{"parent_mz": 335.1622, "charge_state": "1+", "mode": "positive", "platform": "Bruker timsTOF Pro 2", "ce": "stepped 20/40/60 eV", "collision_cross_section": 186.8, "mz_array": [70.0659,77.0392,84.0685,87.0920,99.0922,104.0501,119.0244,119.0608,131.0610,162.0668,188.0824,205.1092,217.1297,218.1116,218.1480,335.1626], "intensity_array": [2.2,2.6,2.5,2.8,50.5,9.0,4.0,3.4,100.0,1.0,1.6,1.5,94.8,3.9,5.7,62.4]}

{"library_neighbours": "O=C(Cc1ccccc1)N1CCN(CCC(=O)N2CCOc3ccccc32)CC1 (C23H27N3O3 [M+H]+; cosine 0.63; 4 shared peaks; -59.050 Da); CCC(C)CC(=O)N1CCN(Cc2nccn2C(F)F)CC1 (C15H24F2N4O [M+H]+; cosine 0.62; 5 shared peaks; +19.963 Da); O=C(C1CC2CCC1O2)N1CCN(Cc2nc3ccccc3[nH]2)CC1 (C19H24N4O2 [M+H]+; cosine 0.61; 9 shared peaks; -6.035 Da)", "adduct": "[M+H]+", "neutral_mass": "334.1542", "candidate_formulas": "C18H18N6O (+2.1 ppm), C10H22N8O3S (+4.1 ppm), C14H26ClF3O3 (+8.0 ppm); 48 CHNOPSFCl formulas within 10 ppm", "formula": "C18H18N6O", "fragments": "131.0610 C8H7N2+, 119.0244 C6H3N2O+, 99.0922 C5H11N2+", "smiles": "C1CN(C(=O)c2cc(C#N)c[nH]2)CCN1Cc1nc2ccccc2[nH]1"}
